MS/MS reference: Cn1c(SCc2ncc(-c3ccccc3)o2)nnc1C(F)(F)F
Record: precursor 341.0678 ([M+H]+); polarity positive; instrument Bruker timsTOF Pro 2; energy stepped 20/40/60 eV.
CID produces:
medium | 77.0384 [C6H5+], 105.0342
strong | 103.0547, 158.0604 [C10H8NO+]
